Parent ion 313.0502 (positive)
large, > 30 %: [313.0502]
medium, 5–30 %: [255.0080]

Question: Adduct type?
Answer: [M+H]+
Question: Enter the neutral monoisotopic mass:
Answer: 312.0425
Question: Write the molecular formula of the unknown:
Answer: C13H16N2OS3
Question: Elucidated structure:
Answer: CSc1nc(SC)c2c3c(sc2n1)COC(C)(C)C3
Question: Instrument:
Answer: Orbitrap ID-X
Question: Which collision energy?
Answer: NCE 20
